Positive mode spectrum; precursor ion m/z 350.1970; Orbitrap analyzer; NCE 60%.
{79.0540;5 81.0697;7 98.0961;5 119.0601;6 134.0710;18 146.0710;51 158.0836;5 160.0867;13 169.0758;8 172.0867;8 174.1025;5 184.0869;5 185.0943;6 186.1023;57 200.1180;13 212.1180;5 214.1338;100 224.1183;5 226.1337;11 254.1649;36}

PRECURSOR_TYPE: [M+H]+. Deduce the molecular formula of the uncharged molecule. C20H23N5O. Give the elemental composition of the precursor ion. C20H24N5O+. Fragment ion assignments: 214.1338 C13H16N3+; 200.1180 C12H14N3+; 186.1023 C11H12N3+; 172.0867 C10H10N3+; 169.0758 C11H9N2+; 160.0867 C9H10N3+; 146.0710 C8H8N3+; 134.0710 C7H8N3+. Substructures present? benzene ring; piperidine; imidazole. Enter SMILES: C1CC(COc2ccc(C3CC3)nn2)CCN1c1nc2ccccc2[nH]1.
